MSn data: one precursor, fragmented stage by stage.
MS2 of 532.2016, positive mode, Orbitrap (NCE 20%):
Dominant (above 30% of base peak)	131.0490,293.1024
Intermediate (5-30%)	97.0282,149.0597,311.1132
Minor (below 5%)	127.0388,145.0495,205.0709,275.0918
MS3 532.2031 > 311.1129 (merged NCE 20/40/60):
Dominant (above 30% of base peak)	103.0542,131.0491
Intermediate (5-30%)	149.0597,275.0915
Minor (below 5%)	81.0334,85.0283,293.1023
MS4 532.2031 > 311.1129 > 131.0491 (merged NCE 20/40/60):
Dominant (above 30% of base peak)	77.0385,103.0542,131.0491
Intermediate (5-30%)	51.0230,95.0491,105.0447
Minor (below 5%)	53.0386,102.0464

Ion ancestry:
C23H34NO13+ -(C8H15NO6)-> C15H19O7+ -(C6H12O6)-> C9H7O+
Q: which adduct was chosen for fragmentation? [M+NH4]+
Which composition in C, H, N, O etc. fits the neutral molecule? C23H30O13
Identify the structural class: Phenylpropanoids and polyketides > Cinnamic acids and derivatives > Cinnamic acid esters
2D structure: CC(=O)OC1C(CO)OC(CO)(OC2OC(COC(=O)C=Cc3ccccc3)C(O)C(O)C2O)C1O
